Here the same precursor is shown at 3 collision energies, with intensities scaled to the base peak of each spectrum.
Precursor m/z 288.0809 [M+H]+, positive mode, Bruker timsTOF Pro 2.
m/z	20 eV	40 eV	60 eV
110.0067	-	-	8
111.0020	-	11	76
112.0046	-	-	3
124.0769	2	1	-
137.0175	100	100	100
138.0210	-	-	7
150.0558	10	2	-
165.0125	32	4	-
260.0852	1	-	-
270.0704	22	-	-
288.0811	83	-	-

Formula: C14H13N3O2S
Smiles: C(=O)(Cc1cn2ccsc2n1)Nc1cccc(OC)c1
